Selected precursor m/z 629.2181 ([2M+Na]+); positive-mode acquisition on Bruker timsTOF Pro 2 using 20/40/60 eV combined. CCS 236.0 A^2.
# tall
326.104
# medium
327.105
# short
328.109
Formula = C16H18ClN3O
